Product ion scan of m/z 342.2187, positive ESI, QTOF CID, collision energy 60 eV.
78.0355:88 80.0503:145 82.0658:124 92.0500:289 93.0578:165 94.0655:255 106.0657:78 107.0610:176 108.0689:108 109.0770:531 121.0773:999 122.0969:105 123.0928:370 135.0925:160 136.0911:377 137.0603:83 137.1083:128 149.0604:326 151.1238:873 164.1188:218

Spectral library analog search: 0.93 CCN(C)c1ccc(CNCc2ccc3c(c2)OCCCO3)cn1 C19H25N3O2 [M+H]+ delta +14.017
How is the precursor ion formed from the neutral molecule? [M+H]+
What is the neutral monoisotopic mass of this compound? 341.2103
Possible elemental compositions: C15H30F3N3S (+0.5 ppm), C18H32NO3P (-1.6 ppm), C20H27N3O2 (+3.2 ppm), C17H31N3O2S (-6.7 ppm), C10H31N9S2 (-8.7 ppm); 27 CHNOPSFCl formulas within 10 ppm
Write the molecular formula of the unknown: C20H27N3O2
Elemental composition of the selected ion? C20H28N3O2+
Key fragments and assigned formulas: 151.1238 C9H15N2+; 136.0911 C9H12O+; 123.0928 C7H11N2+; 121.0773 C7H9N2+; 109.0770 C6H9N2+
What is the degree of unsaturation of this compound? 9
Inferred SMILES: CCC(NCc1ccc(N(C)CC)nc1)c1ccc2c(c1)OCCO2
